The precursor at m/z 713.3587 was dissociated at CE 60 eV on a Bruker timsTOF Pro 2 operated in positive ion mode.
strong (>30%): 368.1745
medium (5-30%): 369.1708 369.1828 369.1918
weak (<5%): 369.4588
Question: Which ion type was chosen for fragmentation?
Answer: [2M+Na]+
Question: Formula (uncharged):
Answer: C19H24FN3O2
Question: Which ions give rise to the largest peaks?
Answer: 368.1745 C19H24FN3NaO2+
